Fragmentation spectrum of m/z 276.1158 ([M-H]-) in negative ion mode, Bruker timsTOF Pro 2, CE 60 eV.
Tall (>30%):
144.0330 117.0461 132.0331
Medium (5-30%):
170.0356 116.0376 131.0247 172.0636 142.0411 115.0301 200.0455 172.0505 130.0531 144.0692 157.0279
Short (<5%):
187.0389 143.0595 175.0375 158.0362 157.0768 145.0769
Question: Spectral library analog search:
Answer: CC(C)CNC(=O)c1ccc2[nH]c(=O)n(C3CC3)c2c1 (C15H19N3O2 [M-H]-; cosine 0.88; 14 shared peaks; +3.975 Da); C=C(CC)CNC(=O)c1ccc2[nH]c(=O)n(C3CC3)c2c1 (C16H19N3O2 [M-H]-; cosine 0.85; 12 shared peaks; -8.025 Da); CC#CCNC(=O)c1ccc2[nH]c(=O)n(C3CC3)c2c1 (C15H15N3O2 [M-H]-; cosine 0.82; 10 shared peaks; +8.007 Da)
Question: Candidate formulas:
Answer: C14H16FN3O2 (+1.5 ppm), C11H20ClF4N (+3.7 ppm), C9H16F5N3O (+6.2 ppm), C14H19N3OS (-6.5 ppm), C8H18F3N3O4 (-6.7 ppm); 17 CHNOPSFCl formulas within 10 ppm
Question: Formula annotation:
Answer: C14H16FN3O2
Question: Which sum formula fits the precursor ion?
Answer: C14H15FN3O2-
Question: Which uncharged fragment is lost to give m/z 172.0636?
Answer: C4H7FNO
Question: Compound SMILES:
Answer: O=C(NCCCF)c1ccc2[nH]c(=O)n(C3CC3)c2c1
